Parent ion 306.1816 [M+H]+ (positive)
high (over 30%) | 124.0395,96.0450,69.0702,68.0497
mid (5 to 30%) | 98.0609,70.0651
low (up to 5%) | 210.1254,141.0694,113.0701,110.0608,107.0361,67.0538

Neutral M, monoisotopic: 305.1739. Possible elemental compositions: C16H23N3O3 (+1.3 ppm), C13H24FN3O4 (-2.5 ppm), C11H24ClN7O (+4.1 ppm), C11H23F4N3O2 (+5.5 ppm), C14H20FN7 (-6.9 ppm); 15 CHNOPSFCl formulas within 10 ppm. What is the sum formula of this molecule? C16H23N3O3. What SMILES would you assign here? Cc1nc(C)c(C(=O)NC2CCN(C(=O)C3CCCC3)C2)o1. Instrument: Bruker timsTOF Pro 2. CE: 60 eV. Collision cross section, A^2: 176.1.
